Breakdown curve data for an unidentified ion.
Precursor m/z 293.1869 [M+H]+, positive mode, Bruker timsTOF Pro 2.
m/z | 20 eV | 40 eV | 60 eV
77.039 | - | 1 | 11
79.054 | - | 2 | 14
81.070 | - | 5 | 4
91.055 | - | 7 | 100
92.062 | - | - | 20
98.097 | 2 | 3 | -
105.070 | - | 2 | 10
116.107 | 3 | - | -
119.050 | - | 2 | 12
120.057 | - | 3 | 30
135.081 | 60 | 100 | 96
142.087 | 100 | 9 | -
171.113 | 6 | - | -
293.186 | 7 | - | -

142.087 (C7H12NO2+) dominates at low energy and 91.055 (C7H7+) at high energy.
Key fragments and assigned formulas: 142.087 C7H12NO2+; 135.081 C9H11O+; 120.057 C8H8O+; 119.050 C8H7O+; 92.062 C7H8+; 91.055 C7H7+; 79.054 C6H7+; 77.039 C6H5+
Top-ranked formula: C16H24N2O3
Translate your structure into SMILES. COc1ccc(CNC(=O)N2CC(C)C(CO)C2)cc1C
Compound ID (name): (3S,4S)-3-(hydroxymethyl)-N-[(4-methoxy-3-methylphenyl)methyl]-4-methylpyrrolidine-1-carboxamide
